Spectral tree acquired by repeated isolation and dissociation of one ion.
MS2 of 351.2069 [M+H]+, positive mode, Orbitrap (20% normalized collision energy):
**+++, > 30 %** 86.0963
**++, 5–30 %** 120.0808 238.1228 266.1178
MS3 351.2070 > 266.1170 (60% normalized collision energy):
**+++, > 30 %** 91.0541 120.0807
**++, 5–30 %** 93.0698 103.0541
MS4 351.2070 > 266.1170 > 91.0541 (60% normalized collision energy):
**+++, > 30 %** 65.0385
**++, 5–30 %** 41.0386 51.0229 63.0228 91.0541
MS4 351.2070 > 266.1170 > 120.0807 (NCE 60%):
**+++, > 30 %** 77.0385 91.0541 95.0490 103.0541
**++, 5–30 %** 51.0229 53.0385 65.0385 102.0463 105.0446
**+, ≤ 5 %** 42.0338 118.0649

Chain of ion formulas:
C22H27N2O2+ -(C5H11N)-> C17H16NO2+ -(C10H9NO2)-> C7H7+
C22H27N2O2+ -(C5H11N)-> C17H16NO2+ -(C9H6O2)-> C8H10N+
FORMULA: C22H26N2O2
SMILES: O=C(Cc1ccccc1)NC(Cc1ccccc1)C(=O)N1CCCCC1
